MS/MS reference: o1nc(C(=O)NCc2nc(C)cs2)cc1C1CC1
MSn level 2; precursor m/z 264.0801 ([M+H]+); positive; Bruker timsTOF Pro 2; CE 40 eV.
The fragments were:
112.022 100 C5H6NS+
72.003 17
70.996 9
85.011 7
68.050 4 C4H6N+
136.040 3 C7H6NO2+
